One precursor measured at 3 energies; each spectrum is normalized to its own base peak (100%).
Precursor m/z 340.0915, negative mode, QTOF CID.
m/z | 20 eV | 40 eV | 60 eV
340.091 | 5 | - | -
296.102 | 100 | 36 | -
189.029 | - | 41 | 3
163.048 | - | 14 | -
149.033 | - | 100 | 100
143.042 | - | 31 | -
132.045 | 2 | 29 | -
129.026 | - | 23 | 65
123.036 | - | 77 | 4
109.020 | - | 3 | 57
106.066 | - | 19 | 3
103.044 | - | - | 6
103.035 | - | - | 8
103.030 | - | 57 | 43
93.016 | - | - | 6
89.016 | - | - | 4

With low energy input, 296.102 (C14H13F3N3O-) is the prominent product ion; with high energy input, 149.033 (C5H4F3N2-) is.
adduct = [M-H]-
fragments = 296.102 C14H13F3N3O-, 189.029 C7H4F3N2O-, 163.048 C6H6F3N2-, 149.033 C5H4F3N2-, 143.042 C6H5F2N2-, 132.045 C8H6NO-, 129.026 C5H3F2N2-, 123.036 C6H4FN2-
formula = C15H14F3N3O3
smiles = Cc1cn(CC(=O)Nc2cccc(CC(=O)O)c2)nc1C(F)(F)F
name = 2-(3-{2-[4-methyl-3-(trifluoromethyl)-1H-pyrazol-1-yl]acetamido}phenyl)acetic acid
